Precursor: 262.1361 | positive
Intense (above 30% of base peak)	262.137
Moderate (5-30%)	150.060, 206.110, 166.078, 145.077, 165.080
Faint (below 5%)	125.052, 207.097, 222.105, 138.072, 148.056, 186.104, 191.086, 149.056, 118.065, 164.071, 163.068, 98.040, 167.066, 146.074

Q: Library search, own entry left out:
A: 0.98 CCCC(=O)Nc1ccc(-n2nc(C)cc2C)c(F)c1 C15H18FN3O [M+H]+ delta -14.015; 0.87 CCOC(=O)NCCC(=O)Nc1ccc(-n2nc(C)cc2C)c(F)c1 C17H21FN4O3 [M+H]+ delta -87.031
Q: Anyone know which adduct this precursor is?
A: [M+H]+
Q: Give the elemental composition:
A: C14H16FN3O
Q: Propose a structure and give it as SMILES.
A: CCC(=O)Nc1ccc(-n2nc(C)cc2C)c(F)c1
Q: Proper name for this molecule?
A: N-[4-(3,5-dimethyl-1H-pyrazol-1-yl)-3-fluorophenyl]propanamide
Q: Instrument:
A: Bruker timsTOF Pro 2
Q: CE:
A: 20/40/60 eV combined
Q: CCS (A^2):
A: 162.6
